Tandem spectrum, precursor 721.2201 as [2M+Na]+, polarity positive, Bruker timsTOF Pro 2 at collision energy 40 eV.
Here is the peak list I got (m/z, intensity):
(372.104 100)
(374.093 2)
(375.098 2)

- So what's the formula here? C18H20FNO3S
